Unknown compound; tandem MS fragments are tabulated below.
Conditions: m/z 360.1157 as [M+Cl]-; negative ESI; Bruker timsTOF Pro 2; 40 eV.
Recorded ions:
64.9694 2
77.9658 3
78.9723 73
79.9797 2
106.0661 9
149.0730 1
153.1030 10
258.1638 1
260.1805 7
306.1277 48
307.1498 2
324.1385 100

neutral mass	325.1460
precursor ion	C15H23ClN3O3S-
fragments	324.1385 C15H22N3O3S-; 306.1277 C15H20N3O2S-; 153.1030 C8H13N2O-; 106.0661 C7H8N-; 77.9658 NO2S-
neutral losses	ClH (hydrogen chloride) to 324.1385
formula	C15H23N3O3S
smiles	C1CCN(C(=O)c2cccc(CS(N)(=O)=O)c2)C(C(C)N)C1
